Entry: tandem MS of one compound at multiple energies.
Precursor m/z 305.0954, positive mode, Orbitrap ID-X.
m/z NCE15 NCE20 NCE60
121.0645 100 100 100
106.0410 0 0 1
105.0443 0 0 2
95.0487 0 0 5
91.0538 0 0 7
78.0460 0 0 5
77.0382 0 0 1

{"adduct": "[M+H]+", "fragments": "121.0645 C8H9O+", "formula": "C15H16N2O3S", "name": "N'-(2-furylmethylene)-2-[(4-methoxybenzyl)sulfanyl]acetohydrazide", "smiles": "COc1ccc(CSCC(=O)NN=Cc2ccco2)cc1"}
